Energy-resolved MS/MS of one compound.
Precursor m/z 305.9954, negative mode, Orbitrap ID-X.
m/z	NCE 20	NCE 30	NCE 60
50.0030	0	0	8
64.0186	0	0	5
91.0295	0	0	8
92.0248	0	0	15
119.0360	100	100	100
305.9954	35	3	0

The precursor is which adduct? [M-H]-. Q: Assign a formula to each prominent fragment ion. 119.0360 C5H3N4-. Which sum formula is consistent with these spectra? C12H7Cl2N5O. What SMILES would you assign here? O=C(Nc1ccc(Cl)c(Cl)c1)c1ccc2nncn2n1. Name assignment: N-(3,4-dichlorophenyl)-[1,2,4]triazolo[4,3-b]pyridazine-6-carboxamide.
